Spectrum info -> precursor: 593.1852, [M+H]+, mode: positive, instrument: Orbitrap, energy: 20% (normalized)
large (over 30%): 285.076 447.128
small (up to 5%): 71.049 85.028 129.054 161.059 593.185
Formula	C28H32O14
Rdbe	13
Np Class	Shikimates and Phenylpropanoids / Flavonoids
Groups	phenol, alcohol, methoxy, glycoside, benzene ring
Smiles	C1(O)C(OCC2OC(Oc3cc(O)c4c(=O)cc(-c5ccc(OC)cc5)oc4c3)C(O)C(O)C2O)OC(C)C(O)C1O
Name	Linarin
Reported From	Buddleja officinalis, Cirsium japonicum, Chrysanthemum x morifolium, Buddleja globosa and others
